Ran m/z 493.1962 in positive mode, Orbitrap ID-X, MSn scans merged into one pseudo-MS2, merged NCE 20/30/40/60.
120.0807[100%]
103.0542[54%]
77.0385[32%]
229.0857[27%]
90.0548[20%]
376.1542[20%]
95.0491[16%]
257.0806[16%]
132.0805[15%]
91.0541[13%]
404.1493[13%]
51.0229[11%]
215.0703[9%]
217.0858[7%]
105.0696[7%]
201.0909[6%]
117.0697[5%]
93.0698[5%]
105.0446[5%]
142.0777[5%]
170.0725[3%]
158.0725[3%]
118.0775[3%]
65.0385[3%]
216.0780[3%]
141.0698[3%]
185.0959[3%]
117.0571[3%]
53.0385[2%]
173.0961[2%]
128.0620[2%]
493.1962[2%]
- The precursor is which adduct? [M+H]+
- Neutral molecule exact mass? 492.1897
- Top-ranked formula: C27H28N2O7
- Identify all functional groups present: carboxylic acid; amide; benzene ring
- Proposed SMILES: O(CC(=O)NC(Cc1ccccc1)C(=O)NCCC(=O)O)c1cc(C)cc2oc(=O)c3c(c12)CCC3
- Title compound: EiM07-17368
